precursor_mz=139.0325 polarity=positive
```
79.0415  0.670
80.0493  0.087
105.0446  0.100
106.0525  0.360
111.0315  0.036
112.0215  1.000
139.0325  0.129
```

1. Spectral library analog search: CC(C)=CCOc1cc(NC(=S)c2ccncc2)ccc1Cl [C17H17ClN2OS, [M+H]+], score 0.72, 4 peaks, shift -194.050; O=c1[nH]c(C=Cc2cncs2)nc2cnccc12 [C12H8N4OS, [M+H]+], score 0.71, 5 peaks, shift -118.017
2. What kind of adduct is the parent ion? [M+H]+
3. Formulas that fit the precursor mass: C6H6N2S (+0.4 ppm), C5H8ClFO (+3.3 ppm), C4H8FO2P (+4.6 ppm)
4. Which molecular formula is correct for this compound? C6H6N2S
5. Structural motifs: pyridine
6. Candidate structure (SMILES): c1cnccc1C(N)=S
7. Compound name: Thioisonicotinamide
8. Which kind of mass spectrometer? Orbitrap ID-X
9. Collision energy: NCE 45%
